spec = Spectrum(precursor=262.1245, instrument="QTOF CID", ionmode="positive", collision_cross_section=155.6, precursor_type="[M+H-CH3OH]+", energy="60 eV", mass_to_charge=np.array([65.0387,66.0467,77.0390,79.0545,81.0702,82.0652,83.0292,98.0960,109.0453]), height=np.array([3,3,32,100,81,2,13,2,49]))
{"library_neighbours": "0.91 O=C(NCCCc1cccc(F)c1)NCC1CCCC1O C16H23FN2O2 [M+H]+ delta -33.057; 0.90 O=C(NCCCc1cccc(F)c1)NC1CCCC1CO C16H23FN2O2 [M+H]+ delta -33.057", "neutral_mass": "293.1427", "formula": "C16H20FNO3", "smiles": "COC(=O)C1CCCCC1NC(=O)Cc1ccccc1F"}
